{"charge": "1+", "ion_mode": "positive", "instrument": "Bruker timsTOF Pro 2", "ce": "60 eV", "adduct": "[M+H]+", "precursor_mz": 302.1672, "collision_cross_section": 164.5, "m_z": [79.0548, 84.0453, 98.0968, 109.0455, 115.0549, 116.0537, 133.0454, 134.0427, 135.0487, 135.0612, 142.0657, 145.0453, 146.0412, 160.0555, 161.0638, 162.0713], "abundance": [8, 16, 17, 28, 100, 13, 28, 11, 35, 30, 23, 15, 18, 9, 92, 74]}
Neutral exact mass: 301.1590. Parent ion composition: C17H21FN3O+. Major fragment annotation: 162.0713 C10H9FN+; 161.0638 C10H8FN+; 146.0412 C9H5FN+; 135.0487 C8H6FN+; 133.0454 C9H6F+; 109.0455 C7H6F+; 98.0968 C6H12N+; 84.0453 C4H6NO+. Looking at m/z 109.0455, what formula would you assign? C7H6F+. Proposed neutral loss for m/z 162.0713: C7H12N2O. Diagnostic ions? 109.0455 = fluorobenzyl. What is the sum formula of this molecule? C17H20FN3O. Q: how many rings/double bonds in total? 9. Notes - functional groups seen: urea; benzene ring; indole; aryl fluoride. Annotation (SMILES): C=CCN(C(=O)NCCc1c[nH]c2ccc(F)cc12)C1CC1. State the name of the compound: 3-cyclopropyl-1-[2-(5-fluoro-1H-indol-3-yl)ethyl]-3-(prop-2-en-1-yl)urea.
